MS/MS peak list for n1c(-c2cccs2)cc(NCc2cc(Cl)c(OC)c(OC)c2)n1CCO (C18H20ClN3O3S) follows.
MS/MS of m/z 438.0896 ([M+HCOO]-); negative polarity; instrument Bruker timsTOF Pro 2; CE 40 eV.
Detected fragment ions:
mz=149.019 rel=27
mz=166.978 rel=24
mz=182.001 rel=7 id=C8H5ClNO2-
mz=189.041 rel=16
mz=192.059 rel=9
mz=202.043 rel=74
mz=308.048 rel=8
mz=310.068 rel=7
mz=322.064 rel=8
mz=341.091 rel=7
mz=344.026 rel=30 id=C16H11ClN3O2S-
mz=346.041 rel=7 id=C16H13ClN3O2S-
mz=358.040 rel=24 id=C17H13ClN3O2S-
mz=362.075 rel=8 id=C17H17ClN3O2S-
mz=374.074 rel=100 id=C18H17ClN3O2S-
mz=376.054 rel=12 id=C17H15ClN3O3S-
